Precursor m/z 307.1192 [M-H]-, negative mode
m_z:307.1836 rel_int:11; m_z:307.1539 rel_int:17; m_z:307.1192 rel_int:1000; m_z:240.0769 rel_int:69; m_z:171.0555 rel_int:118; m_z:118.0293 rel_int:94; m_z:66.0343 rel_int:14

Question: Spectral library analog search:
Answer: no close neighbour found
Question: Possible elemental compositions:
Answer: C17H16N4O2 (-2.8 ppm), C10H21F4N2O2P (-3.9 ppm), C10H16N10S (-5.0 ppm); 20 CHNOPSFCl formulas within 5 ppm
Question: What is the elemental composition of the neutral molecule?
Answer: C17H16N4O2
Question: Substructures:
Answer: amide; benzene ring; pyrazole
Question: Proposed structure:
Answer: O=C(NCCn1cccc1)c1[nH]nc2c1COc1ccccc1-2
Question: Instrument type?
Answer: Orbitrap ID-X
Question: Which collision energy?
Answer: 20% (normalized)
